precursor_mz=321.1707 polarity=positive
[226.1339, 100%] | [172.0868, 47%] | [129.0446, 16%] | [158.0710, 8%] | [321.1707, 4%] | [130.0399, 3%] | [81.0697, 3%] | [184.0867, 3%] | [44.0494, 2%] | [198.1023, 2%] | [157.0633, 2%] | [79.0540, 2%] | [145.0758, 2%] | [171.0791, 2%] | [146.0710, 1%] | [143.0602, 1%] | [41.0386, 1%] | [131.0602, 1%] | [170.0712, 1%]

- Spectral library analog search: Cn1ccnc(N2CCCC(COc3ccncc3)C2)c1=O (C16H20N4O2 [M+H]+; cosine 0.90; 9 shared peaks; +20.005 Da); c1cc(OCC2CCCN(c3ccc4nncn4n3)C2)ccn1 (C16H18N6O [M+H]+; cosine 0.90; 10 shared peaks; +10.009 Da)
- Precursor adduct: [M+H]+
- Neutral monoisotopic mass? 320.1637
- Which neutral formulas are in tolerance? C19H20N4O (-0.9 ppm), C11H24N6O3S (+1.1 ppm), C13H25ClF4N2 (-2.5 ppm), C16H29FOS2 (-3.0 ppm), C12H17FN10 (+3.9 ppm); 15 CHNOPSFCl formulas within 5 ppm
- Molecular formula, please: C19H20N4O
- Ion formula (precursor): C19H21N4O+
- Predicted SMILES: c1ccc2c(N3CCCC(COc4ccncc4)C3)ncnc2c1
- MS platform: Orbitrap ID-X, MSn scans merged into one pseudo-MS2
- Which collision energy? NCE 15/20/30/40/60 merged
